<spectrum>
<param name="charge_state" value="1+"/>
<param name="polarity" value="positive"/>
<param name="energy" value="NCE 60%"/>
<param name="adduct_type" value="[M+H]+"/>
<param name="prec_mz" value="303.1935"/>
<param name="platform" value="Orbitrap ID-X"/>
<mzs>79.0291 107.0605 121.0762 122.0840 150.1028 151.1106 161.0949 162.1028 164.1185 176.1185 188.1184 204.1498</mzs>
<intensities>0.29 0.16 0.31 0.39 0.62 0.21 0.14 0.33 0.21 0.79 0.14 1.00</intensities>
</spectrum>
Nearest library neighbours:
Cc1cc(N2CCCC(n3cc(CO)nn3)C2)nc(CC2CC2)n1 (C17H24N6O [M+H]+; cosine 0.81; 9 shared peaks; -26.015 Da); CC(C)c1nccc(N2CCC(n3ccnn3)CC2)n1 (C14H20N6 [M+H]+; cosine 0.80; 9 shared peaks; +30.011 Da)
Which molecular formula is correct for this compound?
C15H22N6O
Fragment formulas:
204.1498 C12H18N3+; 176.1185 C10H14N3+; 162.1028 C9H12N3+; 150.1028 C8H12N3+; 122.0840 C7H10N2+
Notes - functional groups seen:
alcohol; piperidine; pyrimidine
What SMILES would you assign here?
c1(N2CCCC(n3cc(CO)nn3)C2)ccnc(C(C)C)n1
